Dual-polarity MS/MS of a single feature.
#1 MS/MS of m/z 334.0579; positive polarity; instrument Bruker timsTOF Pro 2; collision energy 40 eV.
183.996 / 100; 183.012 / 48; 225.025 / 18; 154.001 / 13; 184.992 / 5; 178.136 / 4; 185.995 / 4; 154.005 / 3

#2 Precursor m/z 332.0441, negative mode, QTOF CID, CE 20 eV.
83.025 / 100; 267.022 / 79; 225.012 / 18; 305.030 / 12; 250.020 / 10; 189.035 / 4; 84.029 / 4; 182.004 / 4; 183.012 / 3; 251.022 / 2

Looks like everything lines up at 333.0506 from 334.0579 as [M+H]+, 333.0514 from 332.0441 as [M-H]- neutral.
Q: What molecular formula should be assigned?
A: C13H11ClF3N3O2
Q: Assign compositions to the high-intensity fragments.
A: from the [M+H]+ precursor, 183.996 C8H4ClFNO+; 183.012 C8H5ClFN2+
Q: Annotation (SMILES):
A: Cc1nc(C(NC(=O)C(C)(F)F)c2ccc(Cl)c(F)c2)no1
